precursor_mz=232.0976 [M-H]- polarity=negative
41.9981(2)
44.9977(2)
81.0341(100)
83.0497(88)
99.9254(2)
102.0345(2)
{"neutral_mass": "233.1052", "formula": "C13H15NO3", "precursor_ion": "C13H14NO3-", "smiles": "O=C(O)C(c1ccccc1)N1CCCCC1=O", "name": "2-(2-oxopiperidin-1-yl)-2-phenylacetic acid", "instrument": "Orbitrap ID-X", "collision_energy": "60% (normalized)"}
